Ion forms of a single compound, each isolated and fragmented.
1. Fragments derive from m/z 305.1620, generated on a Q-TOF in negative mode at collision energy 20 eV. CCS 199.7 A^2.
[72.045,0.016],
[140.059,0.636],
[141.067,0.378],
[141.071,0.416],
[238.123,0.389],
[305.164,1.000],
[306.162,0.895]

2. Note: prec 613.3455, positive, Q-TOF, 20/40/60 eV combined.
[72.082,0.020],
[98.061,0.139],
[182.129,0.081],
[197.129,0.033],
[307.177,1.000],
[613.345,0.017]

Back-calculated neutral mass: 306.1693 from 305.1620 as [M-H]-, 306.1691 from 613.3455 as [2M+H]+.
{"formula": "C15H22N4O3", "fragments": "from the [M-H]- precursor, 141.067 C6H9N2O2-; 140.059 C6H8N2O2-", "smiles": "CC(C)C(NC(=O)C1CCCC(=O)N1)c1nc(C2CC2)no1"}
